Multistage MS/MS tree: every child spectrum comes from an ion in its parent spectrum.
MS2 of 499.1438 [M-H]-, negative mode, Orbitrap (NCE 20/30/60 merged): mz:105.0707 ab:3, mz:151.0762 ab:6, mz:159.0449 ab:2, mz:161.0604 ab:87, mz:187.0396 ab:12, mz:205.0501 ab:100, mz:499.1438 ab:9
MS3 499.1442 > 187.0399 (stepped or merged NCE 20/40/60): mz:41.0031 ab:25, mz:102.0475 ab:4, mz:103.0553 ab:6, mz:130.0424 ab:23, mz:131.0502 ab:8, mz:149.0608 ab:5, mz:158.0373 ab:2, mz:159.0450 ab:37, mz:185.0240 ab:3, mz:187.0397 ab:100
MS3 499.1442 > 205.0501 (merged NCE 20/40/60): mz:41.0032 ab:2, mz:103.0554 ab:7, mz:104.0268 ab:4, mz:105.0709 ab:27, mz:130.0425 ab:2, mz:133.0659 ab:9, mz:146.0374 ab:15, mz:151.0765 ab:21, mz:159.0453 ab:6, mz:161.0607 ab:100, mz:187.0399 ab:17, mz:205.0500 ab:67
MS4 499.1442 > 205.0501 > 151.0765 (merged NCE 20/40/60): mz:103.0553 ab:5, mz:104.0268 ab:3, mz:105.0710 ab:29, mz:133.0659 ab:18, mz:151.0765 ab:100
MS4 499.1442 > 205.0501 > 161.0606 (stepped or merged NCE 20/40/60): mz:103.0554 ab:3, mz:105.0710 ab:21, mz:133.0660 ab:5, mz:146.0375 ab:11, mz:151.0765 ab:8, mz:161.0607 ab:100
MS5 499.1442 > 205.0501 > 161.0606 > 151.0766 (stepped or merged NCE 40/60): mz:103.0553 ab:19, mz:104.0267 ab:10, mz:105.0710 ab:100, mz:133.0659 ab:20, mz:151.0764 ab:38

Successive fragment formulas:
C22H27O13- -(C11H20O10)-> C11H7O3-
C22H27O13- -(C11H18O9)-> C11H9O4- -(CO2)-> C10H9O2-
Q: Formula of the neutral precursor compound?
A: C22H28O13
Q: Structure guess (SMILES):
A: O=C(O)CCc1cc2ccoc2cc1OC1OC(COC2OCC(O)(CO)C2O)C(O)C(O)C1O
